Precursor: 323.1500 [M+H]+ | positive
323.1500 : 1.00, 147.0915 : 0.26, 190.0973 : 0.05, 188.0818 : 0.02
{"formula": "C18H18N4O2", "fragments": "190.0973 C10H12N3O+, 147.0915 C9H11N2+", "smiles": "COc1ccccc1C=NNC(=O)c1c(C)nc2ccc(C)cn12", "instrument": "Orbitrap ID-X", "collision_energy": "20% (normalized)"}
